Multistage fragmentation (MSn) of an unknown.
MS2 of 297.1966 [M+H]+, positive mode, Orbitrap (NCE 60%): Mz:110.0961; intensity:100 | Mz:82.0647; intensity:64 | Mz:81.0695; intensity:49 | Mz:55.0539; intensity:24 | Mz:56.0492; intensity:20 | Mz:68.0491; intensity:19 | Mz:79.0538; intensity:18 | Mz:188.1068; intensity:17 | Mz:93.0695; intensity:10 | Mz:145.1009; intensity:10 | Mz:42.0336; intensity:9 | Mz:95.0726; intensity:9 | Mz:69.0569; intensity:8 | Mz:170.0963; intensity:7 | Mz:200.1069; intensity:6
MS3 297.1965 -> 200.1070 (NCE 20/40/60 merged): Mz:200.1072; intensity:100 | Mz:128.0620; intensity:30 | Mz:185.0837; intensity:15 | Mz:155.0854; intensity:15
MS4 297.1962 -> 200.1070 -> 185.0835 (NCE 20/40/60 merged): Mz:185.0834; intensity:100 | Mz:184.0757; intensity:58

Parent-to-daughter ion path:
C19H25N2O+ -(C6H11N)-> C13H14NO+ -(CH3)-> C12H11NO+
Formula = C19H24N2O
Smiles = O=C1c2cccc3c2C(CCC3)CN1C1CN2CCC1CC2
Name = Palonosetron
